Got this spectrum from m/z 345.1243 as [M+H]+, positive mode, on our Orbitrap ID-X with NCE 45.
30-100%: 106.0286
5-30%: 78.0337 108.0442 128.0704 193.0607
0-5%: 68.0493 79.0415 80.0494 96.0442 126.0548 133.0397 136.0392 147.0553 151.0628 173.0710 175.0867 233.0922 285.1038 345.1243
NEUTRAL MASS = 344.1172
PRECURSOR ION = C18H18FN2O4+
FORMULA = C18H17FN2O4
RDBE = 11
SMILES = COC(=O)C1CC(Oc2ccccc2F)CN1C(=O)c1cccnc1
